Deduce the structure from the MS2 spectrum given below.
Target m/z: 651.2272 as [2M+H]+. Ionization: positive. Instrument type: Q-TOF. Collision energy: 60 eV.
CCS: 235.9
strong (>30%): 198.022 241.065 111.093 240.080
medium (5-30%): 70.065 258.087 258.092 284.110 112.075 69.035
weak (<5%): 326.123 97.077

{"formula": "C14H19N3O4S", "smiles": "CNS(=O)(=O)c1ccc(C(=O)N2CCNC(=O)CC2C)cc1"}
